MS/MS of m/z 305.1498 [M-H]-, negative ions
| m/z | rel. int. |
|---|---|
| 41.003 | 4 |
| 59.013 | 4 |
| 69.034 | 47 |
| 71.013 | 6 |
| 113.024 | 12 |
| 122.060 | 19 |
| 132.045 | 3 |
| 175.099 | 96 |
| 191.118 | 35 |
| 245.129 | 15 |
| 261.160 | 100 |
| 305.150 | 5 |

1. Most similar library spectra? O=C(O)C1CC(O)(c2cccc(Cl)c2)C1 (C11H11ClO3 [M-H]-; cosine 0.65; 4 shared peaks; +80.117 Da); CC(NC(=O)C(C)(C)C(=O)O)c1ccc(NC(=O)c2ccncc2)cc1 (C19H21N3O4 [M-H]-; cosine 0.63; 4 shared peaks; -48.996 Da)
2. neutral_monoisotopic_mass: 306.1580
3. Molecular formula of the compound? C16H22N2O4
4. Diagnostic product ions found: 59.013 = acetate or sugar cross-ring ion
5. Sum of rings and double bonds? 7
6. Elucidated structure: O=C(O)CCCC(=O)Nc1ccc(CN2CCOCC2)cc1
7. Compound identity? 5-{[4-(morpholin-4-ylmethyl)phenyl]amino}-5-oxopentanoic acid
8. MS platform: Orbitrap ID-X
9. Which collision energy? NCE 45%
